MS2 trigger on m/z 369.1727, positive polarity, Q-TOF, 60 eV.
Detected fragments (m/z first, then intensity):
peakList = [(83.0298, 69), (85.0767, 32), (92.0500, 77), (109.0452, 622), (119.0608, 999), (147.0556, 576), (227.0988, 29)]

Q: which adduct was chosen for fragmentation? [M+H]+. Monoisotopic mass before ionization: 368.1649. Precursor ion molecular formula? C20H22FN4O2+. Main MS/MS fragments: 147.0556 C8H7N2O+, 119.0608 C7H7N2+, 109.0452 C7H6F+, 92.0500 C6H6N+, 85.0767 C4H9N2+. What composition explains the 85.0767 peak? C4H9N2+. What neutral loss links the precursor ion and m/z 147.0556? C12H15FN2O. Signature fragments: 109.0452 = fluorobenzyl. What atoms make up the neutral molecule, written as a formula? C20H21FN4O2. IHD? 12. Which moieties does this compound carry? amide; tertiary amine; benzene ring; piperazine; imidazole; aryl fluoride. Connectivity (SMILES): O=C(Cn1c(=O)[nH]c2ccccc21)N1CCN(Cc2cccc(F)c2)CC1.
